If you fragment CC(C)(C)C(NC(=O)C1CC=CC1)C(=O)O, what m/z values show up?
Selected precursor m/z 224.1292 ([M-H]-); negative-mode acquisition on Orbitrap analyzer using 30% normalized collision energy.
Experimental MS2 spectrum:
65.039:7 130.087:100 178.123:9 180.139:29 224.128:80
